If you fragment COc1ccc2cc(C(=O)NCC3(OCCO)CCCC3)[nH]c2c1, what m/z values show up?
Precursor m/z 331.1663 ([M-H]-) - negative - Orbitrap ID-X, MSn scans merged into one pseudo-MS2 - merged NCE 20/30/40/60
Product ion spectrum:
>30% | 131.0371 [C8H5NO-]	254.1048 [C15H14N2O2-]	269.1281 [C16H17N2O2-]	331.1641 [C18H23N2O4-]	316.1411 [C17H20N2O4-]
5-30% | 185.0348 [C10H5N2O2-]	59.0132 [C2H3O2-]
<5% | 211.0992	146.0603 [C9H8NO-]	130.0293 [C8H4NO-]	255.1127 [C15H15N2O2-]	187.0503 [C10H7N2O2-]
